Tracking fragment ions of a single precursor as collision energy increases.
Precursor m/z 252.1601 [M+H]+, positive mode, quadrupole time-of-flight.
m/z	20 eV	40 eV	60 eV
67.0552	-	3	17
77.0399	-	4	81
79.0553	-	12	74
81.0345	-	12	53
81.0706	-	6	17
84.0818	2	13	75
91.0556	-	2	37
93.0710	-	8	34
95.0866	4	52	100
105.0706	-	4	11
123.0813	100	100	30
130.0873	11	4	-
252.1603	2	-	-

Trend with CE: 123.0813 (C8H11O+) dominant early, 95.0866 (C7H11+) dominant late.
FORMULA	C14H21NO3
SMILES	O=C(O)C1CCCCN1C(=O)C=C1CCCCC1
NAME	1-(2-cyclohexylideneacetyl)piperidine-2-carboxylic acid
